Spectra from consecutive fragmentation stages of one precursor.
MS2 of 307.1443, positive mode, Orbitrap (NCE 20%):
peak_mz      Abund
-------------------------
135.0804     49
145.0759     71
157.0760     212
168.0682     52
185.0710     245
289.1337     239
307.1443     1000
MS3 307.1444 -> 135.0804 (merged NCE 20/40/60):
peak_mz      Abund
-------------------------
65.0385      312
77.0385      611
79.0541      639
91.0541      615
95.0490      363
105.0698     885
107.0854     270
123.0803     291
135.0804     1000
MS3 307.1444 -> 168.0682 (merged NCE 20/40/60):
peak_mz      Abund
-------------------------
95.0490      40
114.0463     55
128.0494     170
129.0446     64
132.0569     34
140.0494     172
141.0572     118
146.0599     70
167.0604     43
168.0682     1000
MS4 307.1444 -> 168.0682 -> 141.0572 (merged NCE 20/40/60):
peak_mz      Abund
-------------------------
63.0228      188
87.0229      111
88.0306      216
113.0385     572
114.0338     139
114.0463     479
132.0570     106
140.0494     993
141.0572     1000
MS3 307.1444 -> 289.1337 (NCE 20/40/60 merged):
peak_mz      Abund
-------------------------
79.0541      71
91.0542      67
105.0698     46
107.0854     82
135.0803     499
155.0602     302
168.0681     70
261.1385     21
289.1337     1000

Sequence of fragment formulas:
C19H19N2O2+ -(C10H8N2O)-> C9H11O+
C19H19N2O2+ -(C8H11O2)-> C11H8N2+ -(CHN)-> C10H7N+
C19H19N2O2+ -(H2O)-> C19H17N2O+
{"adduct": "[M+H]+", "formula": "C19H18N2O2", "smiles": "Cc1cc(C)cc(OCC(=O)Nc2cccc3cccnc23)c1"}
